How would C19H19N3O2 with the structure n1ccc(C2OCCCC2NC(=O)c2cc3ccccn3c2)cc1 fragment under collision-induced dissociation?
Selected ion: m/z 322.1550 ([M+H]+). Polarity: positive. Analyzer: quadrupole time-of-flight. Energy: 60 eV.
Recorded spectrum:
# INTENSE [> 30 %]
134.061
# MODERATE [5–30 %]
106.066, 162.092
# FAINT [≤ 5 %]
80.051, 118.066
